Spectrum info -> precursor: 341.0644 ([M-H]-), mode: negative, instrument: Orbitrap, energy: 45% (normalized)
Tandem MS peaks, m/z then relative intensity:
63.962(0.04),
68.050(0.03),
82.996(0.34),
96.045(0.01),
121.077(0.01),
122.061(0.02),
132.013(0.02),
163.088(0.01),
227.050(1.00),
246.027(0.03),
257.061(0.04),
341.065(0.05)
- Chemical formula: C14H18N2O4S2
- What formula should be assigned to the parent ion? C14H17N2O4S2-
- 2D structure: Cc1noc(C)c1S(=O)(=O)NC1(c2cccs2)CCOCC1
